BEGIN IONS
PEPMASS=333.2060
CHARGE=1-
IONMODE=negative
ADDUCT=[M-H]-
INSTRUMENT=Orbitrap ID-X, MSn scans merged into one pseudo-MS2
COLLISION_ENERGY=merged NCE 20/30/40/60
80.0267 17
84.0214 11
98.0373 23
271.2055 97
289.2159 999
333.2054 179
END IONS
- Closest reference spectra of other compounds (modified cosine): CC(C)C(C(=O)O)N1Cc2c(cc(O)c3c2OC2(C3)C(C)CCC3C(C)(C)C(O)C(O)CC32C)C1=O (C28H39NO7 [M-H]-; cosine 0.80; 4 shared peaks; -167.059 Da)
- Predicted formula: C20H30O4
- Detected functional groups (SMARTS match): carboxylic acid; ketone; alcohol
- Suggested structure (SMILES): C=C1CCC2C(C)(C)CCCC2(C)C1CC=C(CO)C(=O)C(=O)O
